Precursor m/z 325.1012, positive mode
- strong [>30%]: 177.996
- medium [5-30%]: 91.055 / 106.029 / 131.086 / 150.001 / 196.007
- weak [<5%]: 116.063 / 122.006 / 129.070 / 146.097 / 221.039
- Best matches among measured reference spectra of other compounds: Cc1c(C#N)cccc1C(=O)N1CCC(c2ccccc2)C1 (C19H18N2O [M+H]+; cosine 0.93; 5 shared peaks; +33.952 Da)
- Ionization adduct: [M+H]+
- What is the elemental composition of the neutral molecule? C18H16N2O2S
- formula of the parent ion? C18H17N2O2S+
- For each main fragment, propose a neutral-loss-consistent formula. 177.996 C8H4NO2S+; 150.001 C7H4NOS+; 131.086 C10H11+; 91.055 C7H7+
- Key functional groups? amide, benzene ring, furan, thiazole
- Structure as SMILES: C1c2ccccc2CN(C(=O)c2csc(-c3ccoc3)n2)C1C
- MS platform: Bruker timsTOF Pro 2
- Energy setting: 40 eV
- Collision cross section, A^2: 175.9
